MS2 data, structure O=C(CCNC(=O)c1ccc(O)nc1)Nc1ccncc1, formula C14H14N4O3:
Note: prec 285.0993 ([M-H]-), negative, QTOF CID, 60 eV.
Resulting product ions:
strong (>30%): 93.0460
medium (5-30%): 94.0303 119.0253
